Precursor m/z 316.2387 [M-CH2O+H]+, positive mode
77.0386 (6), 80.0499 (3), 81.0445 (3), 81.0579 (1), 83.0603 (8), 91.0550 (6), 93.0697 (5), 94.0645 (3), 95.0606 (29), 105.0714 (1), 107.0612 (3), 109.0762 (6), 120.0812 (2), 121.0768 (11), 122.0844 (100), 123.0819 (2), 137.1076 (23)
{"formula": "C20H31N3O2", "fragments": "137.1076 C8H13N2+; 122.0844 C7H10N2+; 121.0768 C7H9N2+; 95.0606 C5H7N2+; 83.0603 C4H7N2+", "diagnostic_ions": "91.0550 = benzyl/tropylium, 77.0386 = phenyl", "smiles": "CC1CN(C)CCN1CC(=O)NCc1ccccc1OC1CCCC1", "instrument": "Bruker timsTOF Pro 2", "collision_energy": "60 eV", "ccs": "190.9"}
